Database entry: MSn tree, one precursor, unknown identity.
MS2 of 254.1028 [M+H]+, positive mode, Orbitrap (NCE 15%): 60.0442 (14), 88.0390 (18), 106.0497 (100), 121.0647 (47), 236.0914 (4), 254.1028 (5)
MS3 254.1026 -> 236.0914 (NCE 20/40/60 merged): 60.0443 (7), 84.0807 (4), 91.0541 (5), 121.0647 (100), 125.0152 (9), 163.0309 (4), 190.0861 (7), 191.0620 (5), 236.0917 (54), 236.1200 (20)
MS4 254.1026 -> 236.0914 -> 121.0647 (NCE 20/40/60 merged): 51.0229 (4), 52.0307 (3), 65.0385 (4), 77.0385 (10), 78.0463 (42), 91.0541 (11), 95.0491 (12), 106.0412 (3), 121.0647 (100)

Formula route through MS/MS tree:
C12H16NO5+ -(H2O)-> C12H14NO4+ -(C4H5NO3)-> C8H9O+
Formula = C12H15NO5
Smiles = COc1ccc(CC(=O)NC(CO)C(=O)O)cc1
